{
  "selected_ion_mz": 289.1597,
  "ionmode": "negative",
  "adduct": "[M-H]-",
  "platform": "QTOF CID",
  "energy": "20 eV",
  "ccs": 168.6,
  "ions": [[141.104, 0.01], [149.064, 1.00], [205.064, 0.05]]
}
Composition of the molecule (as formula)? C13H26N2O3S. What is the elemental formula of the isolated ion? C13H25N2O3S-. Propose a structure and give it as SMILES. CNC(=O)C1CCCCN1S(=O)(=O)CCC(C)(C)C.
